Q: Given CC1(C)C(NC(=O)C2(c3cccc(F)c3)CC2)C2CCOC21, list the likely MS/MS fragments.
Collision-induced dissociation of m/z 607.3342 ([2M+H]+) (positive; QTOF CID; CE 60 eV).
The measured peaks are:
(115.054 2) [C9H7+] (125.095 8) [C8H13O+] (135.061 100) [C9H8F+] (163.056 19) [C10H8FO+] (180.081 4)
(304.171 10) [C18H23FNO2+]
